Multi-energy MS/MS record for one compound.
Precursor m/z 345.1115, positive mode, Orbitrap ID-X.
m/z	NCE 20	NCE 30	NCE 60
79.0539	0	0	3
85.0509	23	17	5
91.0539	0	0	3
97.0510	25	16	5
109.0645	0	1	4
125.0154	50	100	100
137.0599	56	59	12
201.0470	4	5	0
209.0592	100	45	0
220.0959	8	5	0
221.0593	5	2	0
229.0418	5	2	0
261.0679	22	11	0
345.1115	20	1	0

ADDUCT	[M+H]+
FRAGMENTS	261.0679 C15H14ClO2+, 137.0599 C8H9O2+, 125.0154 C7H6Cl+, 97.0510 C3H5N4+, 85.0509 C2H5N4+
FORMULA	C17H17ClN4O2
SMILES	c1(OC)cccc(CNc2ncn[nH]2)c1OCc1ccc(Cl)cc1
